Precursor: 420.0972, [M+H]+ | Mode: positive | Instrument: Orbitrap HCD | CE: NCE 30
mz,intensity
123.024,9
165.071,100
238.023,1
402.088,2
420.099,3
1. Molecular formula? C21H23BrFNO2
2. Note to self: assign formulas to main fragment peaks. 165.071 C10H10FO+, 123.024 C7H4FO+
3. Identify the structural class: Organic oxygen compounds > Organooxygen compounds > Carbonyl compounds
4. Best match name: bromperidol
5. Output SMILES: O=C(CCCN1CCC(O)(c2ccc(Br)cc2)CC1)c1ccc(F)cc1
